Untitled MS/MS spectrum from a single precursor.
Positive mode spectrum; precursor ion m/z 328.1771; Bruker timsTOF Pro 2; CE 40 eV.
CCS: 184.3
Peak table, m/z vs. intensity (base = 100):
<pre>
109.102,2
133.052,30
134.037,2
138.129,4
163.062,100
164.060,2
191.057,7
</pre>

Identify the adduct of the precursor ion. [M+H-H2O]+
What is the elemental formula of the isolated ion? C17H22N5O2+
Key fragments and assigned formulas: 191.057 C8H7N4O2+, 163.062 C7H7N4O+, 138.129 C9H16N+, 133.052 C6H5N4+
Name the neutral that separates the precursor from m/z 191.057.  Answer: C9H15N
Top-ranked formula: C17H23N5O3
Deduced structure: Cn1ncc2c(=O)n(CC(=O)N3CCC(O)(C4CCC4)CC3)cnc21
